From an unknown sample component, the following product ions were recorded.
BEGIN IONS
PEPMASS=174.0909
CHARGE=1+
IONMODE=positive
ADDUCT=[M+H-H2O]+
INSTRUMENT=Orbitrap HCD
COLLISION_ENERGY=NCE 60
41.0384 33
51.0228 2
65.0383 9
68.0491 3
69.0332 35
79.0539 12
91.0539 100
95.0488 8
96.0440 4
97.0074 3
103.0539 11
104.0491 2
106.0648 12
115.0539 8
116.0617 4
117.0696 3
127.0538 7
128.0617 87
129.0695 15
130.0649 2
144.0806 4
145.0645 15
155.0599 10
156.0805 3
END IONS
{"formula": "C11H13NO2", "smiles": "O=C(O)C1CCNC1c1ccccc1"}
